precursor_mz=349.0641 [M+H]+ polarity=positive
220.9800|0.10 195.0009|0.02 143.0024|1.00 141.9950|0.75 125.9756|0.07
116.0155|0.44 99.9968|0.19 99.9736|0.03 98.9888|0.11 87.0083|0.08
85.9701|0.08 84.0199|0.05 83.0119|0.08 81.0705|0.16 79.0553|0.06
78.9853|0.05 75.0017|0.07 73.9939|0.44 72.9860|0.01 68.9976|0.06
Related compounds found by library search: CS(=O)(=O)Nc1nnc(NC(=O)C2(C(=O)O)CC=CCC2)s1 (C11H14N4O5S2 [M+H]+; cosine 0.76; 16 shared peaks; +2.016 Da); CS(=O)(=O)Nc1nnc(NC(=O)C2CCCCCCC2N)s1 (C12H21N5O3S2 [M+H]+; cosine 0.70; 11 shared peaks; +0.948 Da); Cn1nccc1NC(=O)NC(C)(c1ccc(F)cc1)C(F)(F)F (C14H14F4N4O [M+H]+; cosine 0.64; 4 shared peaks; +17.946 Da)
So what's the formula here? C11H16N4O5S2
Product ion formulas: 220.9800 C4H5N4O3S2+; 143.0024 C3H3N4OS+; 99.9968 C2H2N3S+; 83.0119 C4H3O2+; 81.0705 C6H9+
SMILES: CS(=O)(=O)Nc1nnc(NC(=O)C(C(=O)O)C2CCCC2)s1
MS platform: Bruker timsTOF Pro 2
Which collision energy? 60 eV
CCS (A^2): 181.6
